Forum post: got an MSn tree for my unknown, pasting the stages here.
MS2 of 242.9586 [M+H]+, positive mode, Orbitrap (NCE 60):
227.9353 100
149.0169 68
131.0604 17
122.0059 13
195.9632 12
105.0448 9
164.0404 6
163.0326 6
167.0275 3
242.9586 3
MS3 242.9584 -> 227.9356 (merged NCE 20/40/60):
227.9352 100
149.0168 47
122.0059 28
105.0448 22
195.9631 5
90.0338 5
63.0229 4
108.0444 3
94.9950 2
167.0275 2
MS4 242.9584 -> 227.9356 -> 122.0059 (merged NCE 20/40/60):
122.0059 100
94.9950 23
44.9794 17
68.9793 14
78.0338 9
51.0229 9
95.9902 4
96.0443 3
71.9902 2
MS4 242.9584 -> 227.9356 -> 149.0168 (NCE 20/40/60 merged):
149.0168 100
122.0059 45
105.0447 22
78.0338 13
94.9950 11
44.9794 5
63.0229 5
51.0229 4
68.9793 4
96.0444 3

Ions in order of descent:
C8H8BrN2S+ -(CH3)-> C7H5BrN2S+ -(Br)-> C7H5N2S+
Suggest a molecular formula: C8H7BrN2S. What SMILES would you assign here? CSc1nc2ccc(Br)cc2[nH]1. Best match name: 6-bromo-2-methylsulfanyl-1H-benzimidazole.
